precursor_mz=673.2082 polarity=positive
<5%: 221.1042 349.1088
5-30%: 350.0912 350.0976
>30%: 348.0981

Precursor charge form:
[2M+Na]+
Molecular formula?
C16H20ClNO4
MS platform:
Bruker timsTOF Pro 2
Collision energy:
40 eV
